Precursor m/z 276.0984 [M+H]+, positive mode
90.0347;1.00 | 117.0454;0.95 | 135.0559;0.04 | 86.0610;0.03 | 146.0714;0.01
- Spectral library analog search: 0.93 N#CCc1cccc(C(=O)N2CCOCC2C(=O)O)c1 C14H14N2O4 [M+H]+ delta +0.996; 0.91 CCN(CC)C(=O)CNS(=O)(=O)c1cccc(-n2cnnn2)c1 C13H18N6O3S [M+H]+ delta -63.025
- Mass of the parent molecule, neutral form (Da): 275.0906
- What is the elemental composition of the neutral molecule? C13H13N3O4
- The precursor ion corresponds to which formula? C13H14N3O4+
- Exercise: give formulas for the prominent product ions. 135.0559 C7H7N2O+; 117.0454 C7H5N2+; 90.0347 C6H4N+
- 2D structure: Cc1nc(C(=O)N2CCOCC2C(=O)O)ccc1C#N
- MS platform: Bruker timsTOF Pro 2
- CE: 60 eV
- Collision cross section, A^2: 161.8
